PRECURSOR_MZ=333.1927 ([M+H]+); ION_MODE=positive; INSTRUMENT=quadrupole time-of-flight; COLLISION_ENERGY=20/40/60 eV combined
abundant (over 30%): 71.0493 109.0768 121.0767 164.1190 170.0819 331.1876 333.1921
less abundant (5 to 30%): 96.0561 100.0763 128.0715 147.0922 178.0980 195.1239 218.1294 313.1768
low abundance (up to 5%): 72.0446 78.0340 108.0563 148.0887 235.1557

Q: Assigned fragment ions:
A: 218.1294 C12H16N3O+, 178.0980 C9H12N3O+, 170.0819 C8H12NO3+, 164.1190 C9H14N3+, 128.0715 C6H10NO2+, 121.0767 C7H9N2+, 109.0768 C6H9N2+, 71.0493 C4H7O+
Q: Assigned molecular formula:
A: C17H24N4O3
Q: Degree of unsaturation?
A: 8
Q: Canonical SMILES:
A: O=C(NCCC(=O)N1CCN(c2ccccn2)CC1)C1CCCO1
